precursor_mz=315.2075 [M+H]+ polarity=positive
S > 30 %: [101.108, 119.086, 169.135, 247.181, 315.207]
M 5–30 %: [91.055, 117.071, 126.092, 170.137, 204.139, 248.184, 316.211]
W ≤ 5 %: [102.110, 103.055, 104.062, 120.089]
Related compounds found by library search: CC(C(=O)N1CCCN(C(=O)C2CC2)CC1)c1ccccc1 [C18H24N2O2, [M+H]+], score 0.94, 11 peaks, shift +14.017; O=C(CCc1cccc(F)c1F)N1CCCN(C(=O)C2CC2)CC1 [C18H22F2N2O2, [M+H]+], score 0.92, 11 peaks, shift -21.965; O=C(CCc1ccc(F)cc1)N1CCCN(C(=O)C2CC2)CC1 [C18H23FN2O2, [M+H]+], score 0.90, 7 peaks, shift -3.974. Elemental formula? C19H26N2O2. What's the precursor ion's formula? C19H27N2O2+. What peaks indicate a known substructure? 91.055 = benzyl/tropylium. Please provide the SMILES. O=C(Cc1ccc(CC)cc1)N1CCCN(C(=O)C2CC2)CC1. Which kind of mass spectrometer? Bruker timsTOF Pro 2. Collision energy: 20/40/60 eV combined. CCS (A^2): 175.6.
